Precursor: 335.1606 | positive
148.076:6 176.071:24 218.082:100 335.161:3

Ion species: [M+H]+. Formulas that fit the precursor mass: C17H22N2O5 (+1.4 ppm), C13H26F3O4P (+3.7 ppm), C11H23N6O4P (+4.4 ppm), C17H22F4O2 (-6.8 ppm); 48 CHNOPSFCl formulas within 10 ppm. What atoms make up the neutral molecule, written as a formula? C17H22N2O5. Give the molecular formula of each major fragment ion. 218.082 C12H12NO3+; 176.071 C10H10NO2+; 148.076 C9H10NO+. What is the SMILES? CC1Oc2ccccc2N(CCC(=O)NC(C(=O)O)C(C)C)C1=O. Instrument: Bruker timsTOF Pro 2. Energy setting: 20 eV. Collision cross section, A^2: 180.7.
